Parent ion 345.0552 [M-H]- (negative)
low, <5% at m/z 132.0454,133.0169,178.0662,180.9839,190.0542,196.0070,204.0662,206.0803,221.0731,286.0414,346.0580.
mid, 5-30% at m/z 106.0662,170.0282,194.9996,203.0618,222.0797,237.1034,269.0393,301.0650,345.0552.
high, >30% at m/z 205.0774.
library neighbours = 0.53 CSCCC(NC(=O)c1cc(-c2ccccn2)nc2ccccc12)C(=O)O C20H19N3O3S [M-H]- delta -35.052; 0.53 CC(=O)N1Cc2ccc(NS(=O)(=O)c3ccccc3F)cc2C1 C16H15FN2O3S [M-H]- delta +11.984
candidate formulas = C16H14N2O5S (+0.4 ppm), C10H17Cl2F5N2O (-3.9 ppm), C10H19ClN2O7S (+6.7 ppm), C13H16Cl2N4O3 (+7.3 ppm), C12H15F4O5P (+9.1 ppm); 122 CHNOPSFCl formulas within 10 ppm
formula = C16H14N2O5S
fragments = 301.0650 C15H13N2O3S-; 269.0393 C14H9N2O2S-; 194.9996 C8H5NO3S-; 170.0282 C7H8NO2S-; 133.0169 C7H3NO2-; 106.0662 C7H8N-
neutral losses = CO2 (carbon dioxide) to 301.0650
rdbe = 11
smiles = COc1cc(C#N)ccc1S(=O)(=O)N(C)c1ccccc1C(=O)O
instrument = Bruker timsTOF Pro 2
collision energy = 20 eV
ccs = 169.8
